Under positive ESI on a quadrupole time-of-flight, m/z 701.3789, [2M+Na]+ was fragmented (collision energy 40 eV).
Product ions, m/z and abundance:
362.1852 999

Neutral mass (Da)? 339.1947. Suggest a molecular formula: C20H25N3O2.
